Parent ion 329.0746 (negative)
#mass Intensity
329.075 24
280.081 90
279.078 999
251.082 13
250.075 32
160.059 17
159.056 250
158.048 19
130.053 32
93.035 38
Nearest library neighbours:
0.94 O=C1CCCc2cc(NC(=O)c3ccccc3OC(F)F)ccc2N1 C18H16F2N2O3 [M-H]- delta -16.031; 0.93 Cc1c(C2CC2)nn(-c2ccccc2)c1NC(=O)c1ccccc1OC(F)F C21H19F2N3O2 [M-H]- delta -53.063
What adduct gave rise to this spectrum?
[M-H]-
Mass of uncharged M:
330.0816
Anyone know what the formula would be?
C17H12F2N2O3
Which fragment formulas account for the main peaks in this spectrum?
279.078 C16H11N2O3-; 159.056 C9H7N2O-; 93.035 C6H5O-
Can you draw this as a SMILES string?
O=C(Nc1ccc(-c2cnco2)cc1)c1ccccc1OC(F)F
Instrument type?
Bruker timsTOF Pro 2
CE:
20/40/60 eV combined
CCS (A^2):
174.3
